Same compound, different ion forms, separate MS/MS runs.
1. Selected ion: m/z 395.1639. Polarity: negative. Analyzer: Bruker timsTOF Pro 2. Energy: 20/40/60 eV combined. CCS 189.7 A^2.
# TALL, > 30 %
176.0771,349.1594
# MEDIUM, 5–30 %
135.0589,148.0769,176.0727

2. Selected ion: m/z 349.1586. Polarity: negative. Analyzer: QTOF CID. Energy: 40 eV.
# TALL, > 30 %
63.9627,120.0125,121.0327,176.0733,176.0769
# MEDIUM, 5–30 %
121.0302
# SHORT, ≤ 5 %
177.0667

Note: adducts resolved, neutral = 350.1657 from 395.1639 as [M+HCOO]-, 350.1659 from 349.1586 as [M-H]-.
Give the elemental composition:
C18H26N2O3S
Key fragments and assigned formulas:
from the [M-H]- precursor, 176.0769 C7H14NO2S-, 121.0327 C4H9O2S-, 120.0125 C3H6NO2S-, 63.9627 O2S-
Which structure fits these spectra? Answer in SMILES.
CCCCS(=O)(=O)N(Cc1ccc(C(=O)NC2CC2)cc1)C1CC1
